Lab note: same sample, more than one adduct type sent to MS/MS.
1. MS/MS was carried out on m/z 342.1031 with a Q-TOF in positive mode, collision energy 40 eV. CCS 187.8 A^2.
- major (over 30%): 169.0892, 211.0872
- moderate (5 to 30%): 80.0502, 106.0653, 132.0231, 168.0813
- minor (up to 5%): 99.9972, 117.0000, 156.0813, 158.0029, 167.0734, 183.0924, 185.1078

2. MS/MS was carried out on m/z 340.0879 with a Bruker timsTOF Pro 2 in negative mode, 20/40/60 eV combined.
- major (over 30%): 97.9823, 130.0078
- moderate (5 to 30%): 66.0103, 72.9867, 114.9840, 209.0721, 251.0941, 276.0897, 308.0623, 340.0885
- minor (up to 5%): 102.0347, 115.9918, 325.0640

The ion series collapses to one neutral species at 341.0958 from 342.1031 as [M+H]+, 341.0952 from 340.0879 as [M-H]-.
- Molecular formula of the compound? C16H15N5O2S
- Top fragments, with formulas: from the [M+H]+ precursor, 211.0872 C13H11N2O+; 169.0892 C12H11N+; 168.0813 C12H10N+; 132.0231 C3H6N3OS+; 80.0502 C5H6N+
- Output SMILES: COc1nnc(NC(=O)NC(c2ccccc2)c2ccncc2)s1
